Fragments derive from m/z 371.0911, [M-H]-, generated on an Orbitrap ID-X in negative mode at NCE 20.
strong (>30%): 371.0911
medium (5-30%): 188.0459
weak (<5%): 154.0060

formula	C18H17ClN4O3
fragments	188.0459 C9H6N3O2-
groups	amide, benzene ring, pyrazole, pyrimidine, aryl chloride
smiles	Cc1nc2cc[nH]n2c(=O)c1CC(=O)NC1CCOc2c(Cl)cccc21
